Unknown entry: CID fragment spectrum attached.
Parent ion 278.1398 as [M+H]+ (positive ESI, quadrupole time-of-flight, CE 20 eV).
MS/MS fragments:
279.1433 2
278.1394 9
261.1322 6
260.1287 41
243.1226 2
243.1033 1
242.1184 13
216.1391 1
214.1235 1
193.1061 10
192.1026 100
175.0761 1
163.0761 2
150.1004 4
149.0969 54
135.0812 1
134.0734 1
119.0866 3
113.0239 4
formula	C15H19NO4
smiles	COc1cc(CCNC(=O)C2(C(=O)O)CC2)ccc1C
